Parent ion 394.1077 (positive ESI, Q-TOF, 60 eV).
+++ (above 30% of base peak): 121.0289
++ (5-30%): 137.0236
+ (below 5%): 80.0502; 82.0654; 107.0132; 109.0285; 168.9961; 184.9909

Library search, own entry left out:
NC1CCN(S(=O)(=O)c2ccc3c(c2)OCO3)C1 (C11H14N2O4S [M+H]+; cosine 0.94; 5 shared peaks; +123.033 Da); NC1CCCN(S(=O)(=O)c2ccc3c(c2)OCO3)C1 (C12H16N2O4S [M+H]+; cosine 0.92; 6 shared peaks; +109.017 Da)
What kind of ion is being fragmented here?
[M+H]+
Computed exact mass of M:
393.0995
Best-fit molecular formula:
C17H19N3O6S
Annotated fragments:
184.9909 C7H5O4S+; 168.9961 C7H5O3S+; 121.0289 C7H5O2+; 107.0132 C6H3O2+
What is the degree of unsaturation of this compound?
10
2D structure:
O=S(=O)(NCC1CCC(c2nc(C3CC3)no2)O1)c1ccc2c(c1)OCO2
